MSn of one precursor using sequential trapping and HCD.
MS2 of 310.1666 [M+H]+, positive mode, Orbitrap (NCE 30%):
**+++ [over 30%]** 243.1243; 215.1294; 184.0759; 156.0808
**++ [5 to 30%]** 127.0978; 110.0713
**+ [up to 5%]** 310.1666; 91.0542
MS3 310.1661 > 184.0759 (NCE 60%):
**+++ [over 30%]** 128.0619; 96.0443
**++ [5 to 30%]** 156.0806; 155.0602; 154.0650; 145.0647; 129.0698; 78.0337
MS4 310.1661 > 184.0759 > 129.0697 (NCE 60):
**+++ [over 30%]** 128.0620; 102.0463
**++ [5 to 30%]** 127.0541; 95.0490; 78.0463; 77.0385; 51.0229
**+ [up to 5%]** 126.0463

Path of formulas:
C17H20N5O+ -(C5H10N4)-> C12H10NO+ -(C2HNO)-> C10H9+
Formula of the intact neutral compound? C17H19N5O
Translate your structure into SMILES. Cn1cnc(CCNC(=O)C(c2ccccc2)n2cccc2)n1
